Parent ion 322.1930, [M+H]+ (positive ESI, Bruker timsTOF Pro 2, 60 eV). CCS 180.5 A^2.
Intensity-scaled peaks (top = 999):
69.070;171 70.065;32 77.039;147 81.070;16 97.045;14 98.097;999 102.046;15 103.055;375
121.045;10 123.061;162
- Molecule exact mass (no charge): 321.1853
- Candidate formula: C17H24FN3O2
- rdbe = 7
- What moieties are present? amide; tertiary amine; benzene ring; pyrrolidine; aryl fluoride
- Any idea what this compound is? N-[1-(4-fluorophenyl)ethyl]-2-[2-(2-methylpyrrolidin-1-yl)acetamido]acetamide
- Give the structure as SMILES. CC(NC(=O)CNC(=O)CN1CCCC1C)c1ccc(F)cc1
